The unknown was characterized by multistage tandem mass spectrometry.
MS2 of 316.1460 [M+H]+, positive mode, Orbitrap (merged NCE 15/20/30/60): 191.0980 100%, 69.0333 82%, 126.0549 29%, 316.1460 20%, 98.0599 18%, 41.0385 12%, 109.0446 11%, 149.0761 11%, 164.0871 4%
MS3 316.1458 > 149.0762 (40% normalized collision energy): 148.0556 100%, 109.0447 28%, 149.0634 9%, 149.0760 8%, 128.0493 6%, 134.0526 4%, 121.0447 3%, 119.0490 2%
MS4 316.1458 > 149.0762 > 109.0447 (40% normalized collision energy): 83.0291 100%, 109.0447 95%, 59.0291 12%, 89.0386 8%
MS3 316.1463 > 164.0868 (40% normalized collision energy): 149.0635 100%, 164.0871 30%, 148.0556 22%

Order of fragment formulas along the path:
C17H19FN3O2+ -(C7H9N3O2)-> C10H10F+ -(C3H4)-> C7H6F+
{"formula": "C17H18FN3O2", "smiles": "Cc1ccc(F)cc1C1(c2noc(CNC(=O)C3CC3)n2)CC1"}
